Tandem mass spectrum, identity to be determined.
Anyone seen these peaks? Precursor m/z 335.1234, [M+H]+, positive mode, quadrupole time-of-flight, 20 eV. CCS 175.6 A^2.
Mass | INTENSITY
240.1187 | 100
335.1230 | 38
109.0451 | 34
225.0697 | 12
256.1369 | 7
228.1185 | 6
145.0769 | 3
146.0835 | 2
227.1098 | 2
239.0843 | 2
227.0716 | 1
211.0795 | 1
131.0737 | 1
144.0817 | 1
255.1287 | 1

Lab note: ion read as [M+H]+, so M = 335.1234 - 1.0073 = 334.1161 Da.
Taking C17H19FN2O2S from the 76 candidates at 10 ppm (+3.0 ppm error, RDBE 9).
Fragment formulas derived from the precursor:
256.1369 C16H17FN2+, loss of CH3O2S
240.1187 C16H15FN+, loss of CH5NO2S
228.1185 C15H15FN+, loss of C2H5NO2S
225.0697 C10H13N2O2S+, loss of C7H7F
109.0451 C7H6F+, loss of C10H14N2O2S; fluorobenzyl
Fragments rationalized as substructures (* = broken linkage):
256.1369 *N1CCc2c(cccc2NCc2cccc(F)c2)C1
240.1187 *CCc1c(C*)cccc1NCc1cccc(F)c1
225.0697 *Nc1cccc2c1CCN(S(C)(=O)=O)C2
109.0451 *Cc1cccc(F)c1
With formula C17H19FN2O2S, the structure that explains the spectrum is C1CN(S(C)(=O)=O)Cc2cccc(NCc3cccc(F)c3)c21.
